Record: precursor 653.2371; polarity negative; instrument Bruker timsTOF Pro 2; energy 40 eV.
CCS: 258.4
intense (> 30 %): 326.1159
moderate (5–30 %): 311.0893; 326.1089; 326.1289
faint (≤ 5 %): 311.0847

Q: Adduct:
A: [2M-H]-
Q: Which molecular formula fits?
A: C17H17N3O4
